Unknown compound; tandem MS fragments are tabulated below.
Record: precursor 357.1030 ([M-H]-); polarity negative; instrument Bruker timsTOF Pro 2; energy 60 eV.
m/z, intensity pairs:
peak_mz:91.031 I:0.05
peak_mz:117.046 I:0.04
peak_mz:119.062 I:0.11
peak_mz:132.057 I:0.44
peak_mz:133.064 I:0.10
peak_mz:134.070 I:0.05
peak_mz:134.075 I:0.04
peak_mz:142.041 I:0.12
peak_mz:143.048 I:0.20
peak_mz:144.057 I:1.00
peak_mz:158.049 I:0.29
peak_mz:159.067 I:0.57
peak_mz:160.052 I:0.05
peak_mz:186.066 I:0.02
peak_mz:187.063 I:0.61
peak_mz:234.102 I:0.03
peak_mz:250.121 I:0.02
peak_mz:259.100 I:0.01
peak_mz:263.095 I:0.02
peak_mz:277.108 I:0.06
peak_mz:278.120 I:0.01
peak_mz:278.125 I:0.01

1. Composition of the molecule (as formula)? C17H18N4O3S
2. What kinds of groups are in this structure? amide; benzene ring; pyrimidine
3. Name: N-{5,6-dimethyl-7H-pyrrolo[2,3-d]pyrimidin-4-yl}-3-(methanesulfonylmethyl)benzamide
4. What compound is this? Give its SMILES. Cc1[nH]c2ncnc(NC(=O)c3cccc(CS(C)(=O)=O)c3)c2c1C
